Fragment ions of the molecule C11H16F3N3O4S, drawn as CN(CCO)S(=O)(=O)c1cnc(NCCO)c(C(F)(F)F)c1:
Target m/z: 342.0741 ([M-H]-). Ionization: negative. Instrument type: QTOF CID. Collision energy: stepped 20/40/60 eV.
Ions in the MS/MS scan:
strong (>30%): 342.074 [C11H15F3N3O4S-]
medium (5-30%): 174.041 145.015 204.052 238.003 [C7H5F3N2O2S-] 134.029 173.033 [C7H4F3N2-]
weak (<5%): 298.047 [C9H11F3N3O3S-] 208.976 [C6H2F3NO2S-] 251.030 322.067 [C11H14F2N3O4S-] 272.051 [C10H11FN3O3S-]
CCS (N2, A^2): 170.6
